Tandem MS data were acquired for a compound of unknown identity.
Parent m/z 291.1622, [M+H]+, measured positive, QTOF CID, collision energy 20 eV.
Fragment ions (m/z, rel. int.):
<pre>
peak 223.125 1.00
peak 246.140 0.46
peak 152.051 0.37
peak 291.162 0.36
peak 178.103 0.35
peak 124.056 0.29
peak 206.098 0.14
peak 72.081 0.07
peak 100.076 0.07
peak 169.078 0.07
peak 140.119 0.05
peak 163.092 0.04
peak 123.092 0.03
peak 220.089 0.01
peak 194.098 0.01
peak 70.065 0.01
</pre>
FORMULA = C15H19FN4O
SMILES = CC(NC(C(N)=O)c1ccc(F)cc1)C(C)n1cccn1
NAME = 2-(4-fluorophenyl)-2-{[3-(1H-pyrazol-1-yl)butan-2-yl]amino}acetamide
